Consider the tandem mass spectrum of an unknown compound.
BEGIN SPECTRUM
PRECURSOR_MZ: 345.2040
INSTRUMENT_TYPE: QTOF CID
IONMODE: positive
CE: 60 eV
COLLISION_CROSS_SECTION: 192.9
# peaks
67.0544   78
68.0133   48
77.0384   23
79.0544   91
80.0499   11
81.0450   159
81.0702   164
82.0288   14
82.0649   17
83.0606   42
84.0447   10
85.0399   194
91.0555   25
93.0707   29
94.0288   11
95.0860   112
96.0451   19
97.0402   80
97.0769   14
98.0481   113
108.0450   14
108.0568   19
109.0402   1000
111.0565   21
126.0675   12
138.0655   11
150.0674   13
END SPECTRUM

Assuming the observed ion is [M+H]+, M is 345.2040 - 1.0073 = 344.1967 Da.
Taking C17H24N6O2 from the 39 candidates at 10 ppm (+1.9 ppm error, RDBE 9).
Explaining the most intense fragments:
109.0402 C5H5N2O+, loss of C12H20N4O
97.0402 C4H5N2O+, loss of C13H20N4O
95.0860 C7H11+, loss of C10H14N6O2
85.0399 C3H5N2O+, loss of C14H20N4O
81.0702 C6H9+, loss of C11H16N6O2
81.0450 C4H5N2+, loss of C13H20N4O2
79.0544 C6H7+, loss of C11H18N6O2
Solution: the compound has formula C17H24N6O2 and SMILES Cc1nnc(Cn2nnc(C(=O)NCCC3CC4CCC3C4)c2C)o1.
